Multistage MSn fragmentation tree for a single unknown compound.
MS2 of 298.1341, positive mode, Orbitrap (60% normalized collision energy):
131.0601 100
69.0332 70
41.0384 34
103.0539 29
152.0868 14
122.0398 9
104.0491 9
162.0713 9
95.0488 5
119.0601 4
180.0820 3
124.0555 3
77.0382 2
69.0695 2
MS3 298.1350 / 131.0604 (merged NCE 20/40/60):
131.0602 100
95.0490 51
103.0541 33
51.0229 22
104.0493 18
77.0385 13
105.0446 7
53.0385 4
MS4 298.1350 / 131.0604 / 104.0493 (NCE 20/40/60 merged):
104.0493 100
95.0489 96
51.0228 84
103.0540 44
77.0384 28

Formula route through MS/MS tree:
C17H17FN3O+, minus C9H10FNO gives C8H7N2+, minus CHN gives C7H6N+
Which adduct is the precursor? [M+H]+. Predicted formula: C17H16FN3O. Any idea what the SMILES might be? n1cc2ccccc2n1CC(C)C(=O)Nc1ccc(F)cc1.
